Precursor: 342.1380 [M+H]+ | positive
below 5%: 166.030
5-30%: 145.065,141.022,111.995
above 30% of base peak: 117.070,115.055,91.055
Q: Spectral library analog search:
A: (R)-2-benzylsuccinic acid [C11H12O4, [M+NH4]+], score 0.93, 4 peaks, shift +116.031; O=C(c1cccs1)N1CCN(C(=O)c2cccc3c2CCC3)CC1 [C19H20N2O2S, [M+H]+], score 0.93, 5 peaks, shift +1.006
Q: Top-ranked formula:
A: C19H20ClN3O
Q: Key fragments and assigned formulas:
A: 117.070 C9H9+, 115.055 C9H7+, 91.055 C7H7+
Q: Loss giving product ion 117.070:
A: C10H12ClN3O
Q: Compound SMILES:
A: O=C(NC1CCN(c2ncccc2Cl)C1)c1cccc2c1CCC2
Q: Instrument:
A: Bruker timsTOF Pro 2
Q: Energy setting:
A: 60 eV
Q: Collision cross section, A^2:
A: 181.8
